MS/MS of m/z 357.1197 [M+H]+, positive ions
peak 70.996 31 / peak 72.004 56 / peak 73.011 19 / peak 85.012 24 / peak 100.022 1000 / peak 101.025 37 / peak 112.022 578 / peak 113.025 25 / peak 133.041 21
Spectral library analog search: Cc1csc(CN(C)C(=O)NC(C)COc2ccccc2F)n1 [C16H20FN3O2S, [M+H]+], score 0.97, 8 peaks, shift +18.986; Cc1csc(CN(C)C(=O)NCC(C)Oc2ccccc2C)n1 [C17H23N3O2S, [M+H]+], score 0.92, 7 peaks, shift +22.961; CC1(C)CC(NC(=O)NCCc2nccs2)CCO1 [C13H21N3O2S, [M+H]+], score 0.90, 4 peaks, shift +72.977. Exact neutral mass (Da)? 356.1119. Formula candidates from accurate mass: C15H18F2N4O2S (+1.6 ppm), C15H21FN4OS2 (-4.7 ppm), C13H26FN2O2PS2 (-9.3 ppm), C12H19ClF6N2O (+9.6 ppm), C14H17F5N2O3 (-9.9 ppm); 105 CHNOPSFCl formulas within 10 ppm. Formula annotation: C15H18F2N4O2S. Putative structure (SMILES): Cc1csc(CN(C)C(=O)NCc2ccnc(OCC(F)F)c2)n1. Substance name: 1-{[2-(2,2-difluoroethoxy)pyridin-4-yl]methyl}-3-methyl-3-[(4-methyl-1,3-thiazol-2-yl)methyl]urea. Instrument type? Bruker timsTOF Pro 2. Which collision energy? 60 eV. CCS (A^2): 174.8.
